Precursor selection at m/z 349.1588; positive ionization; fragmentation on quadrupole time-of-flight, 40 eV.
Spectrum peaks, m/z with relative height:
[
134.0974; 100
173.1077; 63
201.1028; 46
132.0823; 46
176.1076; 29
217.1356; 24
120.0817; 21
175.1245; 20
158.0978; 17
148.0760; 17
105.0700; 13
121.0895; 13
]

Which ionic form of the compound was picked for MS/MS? [M+H]+
What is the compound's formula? C18H24N2O3S
Translate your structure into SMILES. Cc1cccc(N(CCC#N)C(=O)CS(=O)(=O)C2CCCC2)c1C
